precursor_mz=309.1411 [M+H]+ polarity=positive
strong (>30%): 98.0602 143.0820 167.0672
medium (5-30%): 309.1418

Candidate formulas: C16H18F2N2O2 (+0.6 ppm), C18H25ClS (-8.8 ppm), C12H14F2N8 (+9.3 ppm); 34 CHNOPSFCl formulas within 10 ppm
So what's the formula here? C16H18F2N2O2
Write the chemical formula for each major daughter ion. 167.0672 C10H9F2+, 143.0820 C6H11N2O2+, 98.0602 C5H8NO+
Resolved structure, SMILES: O=C1CCCC(C(=O)NC2CCCc3c(F)cc(F)cc32)N1
Which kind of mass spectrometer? Bruker timsTOF Pro 2
Collision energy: 20 eV
Collision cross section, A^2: 178.8
